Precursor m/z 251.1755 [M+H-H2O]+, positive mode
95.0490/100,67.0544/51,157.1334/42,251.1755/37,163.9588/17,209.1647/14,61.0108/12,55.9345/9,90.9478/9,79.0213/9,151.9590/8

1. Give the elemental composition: C14H24N2O3
2. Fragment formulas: 209.1647 C12H21N2O+, 157.1334 C8H17N2O+, 95.0490 C6H7O+, 67.0544 C5H7+
3. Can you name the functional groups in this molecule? amide, alcohol, pyrrolidine
4. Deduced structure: CC(=O)N1CCC(CN(C)C(=O)C2(O)CCCC2)C1
5. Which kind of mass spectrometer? Orbitrap ID-X
6. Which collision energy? stepped or merged NCE 20/30/60
